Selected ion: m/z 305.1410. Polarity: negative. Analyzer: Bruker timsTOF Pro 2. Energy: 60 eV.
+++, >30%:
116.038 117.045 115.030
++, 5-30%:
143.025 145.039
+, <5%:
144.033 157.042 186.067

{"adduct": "[M-H]-", "neutral_mass": "306.1481", "candidate_formulas": "C18H18N4O (+0.7 ppm), C7H21ClF2N8O (-4.0 ppm), C13H18F4N4 (+5.0 ppm); 27 CHNOPSFCl formulas within 10 ppm", "formula": "C18H18N4O", "fragments": "145.039 C8H5N2O-; 144.033 C8H4N2O-; 143.025 C8H3N2O-; 117.045 C7H5N2-; 116.038 C7H4N2-; 115.030 C7H3N2-", "smiles": "O=C(c1c[nH]c2ncccc12)N1CCN(c2ccccc2)CC1"}
